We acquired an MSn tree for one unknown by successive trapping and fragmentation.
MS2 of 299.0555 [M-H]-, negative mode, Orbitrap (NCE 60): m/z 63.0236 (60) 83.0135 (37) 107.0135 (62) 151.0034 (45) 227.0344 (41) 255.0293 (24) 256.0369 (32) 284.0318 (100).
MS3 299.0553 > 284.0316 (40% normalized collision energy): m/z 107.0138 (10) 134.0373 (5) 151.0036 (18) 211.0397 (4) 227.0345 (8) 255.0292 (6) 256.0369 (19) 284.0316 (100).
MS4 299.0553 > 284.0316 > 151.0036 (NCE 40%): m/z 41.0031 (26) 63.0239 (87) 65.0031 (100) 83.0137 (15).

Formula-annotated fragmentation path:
C16H11O6- -(CH3)-> C15H8O6-
FORMULA: C16H12O6
CLASS: O-methylated flavonoids
SMILES: O=c1cc(-c2ccc(OC)c(O)c2)oc2cc(O)cc(O)c12
NAME: Diosmetin
REPORTED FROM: Salvia nutans, Salvia candidissima and others
